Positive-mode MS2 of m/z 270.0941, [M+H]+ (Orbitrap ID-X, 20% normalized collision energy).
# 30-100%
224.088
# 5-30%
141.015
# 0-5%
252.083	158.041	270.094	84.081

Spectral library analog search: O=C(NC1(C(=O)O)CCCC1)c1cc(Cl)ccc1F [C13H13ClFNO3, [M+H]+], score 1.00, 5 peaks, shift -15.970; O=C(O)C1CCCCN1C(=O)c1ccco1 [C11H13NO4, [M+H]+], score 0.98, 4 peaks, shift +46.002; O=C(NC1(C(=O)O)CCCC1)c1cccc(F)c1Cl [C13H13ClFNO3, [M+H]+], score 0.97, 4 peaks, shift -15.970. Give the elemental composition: C13H13F2NO3. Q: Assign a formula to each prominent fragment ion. 224.088 C12H12F2NO+; 141.015 C7H3F2O+. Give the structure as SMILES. O=C(NC1(C(=O)O)CCCC1)c1cc(F)ccc1F.
